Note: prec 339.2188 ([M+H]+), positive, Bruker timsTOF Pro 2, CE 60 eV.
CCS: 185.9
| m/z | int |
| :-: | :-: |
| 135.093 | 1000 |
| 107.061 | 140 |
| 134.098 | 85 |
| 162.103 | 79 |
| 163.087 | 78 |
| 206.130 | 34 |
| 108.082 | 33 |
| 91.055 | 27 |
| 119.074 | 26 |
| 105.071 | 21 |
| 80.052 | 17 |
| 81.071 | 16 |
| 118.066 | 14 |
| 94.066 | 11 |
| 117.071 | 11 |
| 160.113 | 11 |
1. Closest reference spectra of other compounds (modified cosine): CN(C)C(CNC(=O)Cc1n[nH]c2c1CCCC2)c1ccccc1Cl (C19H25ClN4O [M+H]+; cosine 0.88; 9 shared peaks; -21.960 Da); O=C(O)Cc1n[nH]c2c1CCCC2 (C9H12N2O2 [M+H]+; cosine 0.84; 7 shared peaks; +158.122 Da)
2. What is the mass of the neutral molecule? 338.2107
3. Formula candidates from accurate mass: C20H26N4O (+2.5 ppm), C20H34S2 (+3.9 ppm), C14H28F2N4O3 (-4.2 ppm); 24 CHNOPSFCl formulas within 10 ppm
4. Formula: C20H26N4O
5. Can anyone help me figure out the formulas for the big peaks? 135.093 C8H11N2+, 134.098 C9H12N+, 107.061 C6H7N2+
6. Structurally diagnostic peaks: 91.055 = benzyl/tropylium
7. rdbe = 10
8. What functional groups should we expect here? amide; tertiary amine; benzene ring; piperazine; pyrazole
9. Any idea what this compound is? 1-(4-methyl-2-phenylpiperazin-1-yl)-2-(4,5,6,7-tetrahydro-1H-indazol-3-yl)ethan-1-one
10. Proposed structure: CN1CCN(C(=O)Cc2n[nH]c3c2CCCC3)C(c2ccccc2)C1
